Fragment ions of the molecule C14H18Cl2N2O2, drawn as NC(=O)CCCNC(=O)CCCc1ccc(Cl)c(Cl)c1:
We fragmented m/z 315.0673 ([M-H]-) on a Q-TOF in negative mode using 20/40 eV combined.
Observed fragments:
125.071 999 C6H9N2O-
137.073 245 C7H9N2O-
143.083 88 C6H11N2O2-
143.085 65
155.083 461 C7H11N2O2-
158.978 392 C7H5Cl2-
297.059 455 C14H15Cl2N2O-
315.066 620 C14H17Cl2N2O2-
